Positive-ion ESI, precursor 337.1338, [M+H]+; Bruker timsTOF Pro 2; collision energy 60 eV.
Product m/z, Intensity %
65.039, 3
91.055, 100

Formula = C15H20N4O3S
Fragments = 91.055 C7H7+; 65.039 C5H5+
Groups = methoxy; sulfonamide; benzene ring; pyrrolidine
Smiles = COC1CC(c2nncn2C)N(S(=O)(=O)Cc2ccccc2)C1
Name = 3-[(2S,4R)-4-methoxy-1-phenylmethanesulfonylpyrrolidin-2-yl]-4-methyl-4H-1,2,4-triazole
